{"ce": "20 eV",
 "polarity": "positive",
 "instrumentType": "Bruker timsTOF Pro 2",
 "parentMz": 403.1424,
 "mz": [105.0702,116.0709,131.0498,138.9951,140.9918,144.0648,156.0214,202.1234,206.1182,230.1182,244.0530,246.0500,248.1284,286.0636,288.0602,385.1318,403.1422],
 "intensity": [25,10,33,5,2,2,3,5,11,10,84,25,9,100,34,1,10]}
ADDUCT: [M+H]+
FORMULA: C21H23ClN2O4
NAME: 2-{3-[(2-chlorophenyl)formamido]-3-phenylpropanamido}-3-methylbutanoic acid
SMILES: CC(C)C(NC(=O)CC(NC(=O)c1ccccc1Cl)c1ccccc1)C(=O)O
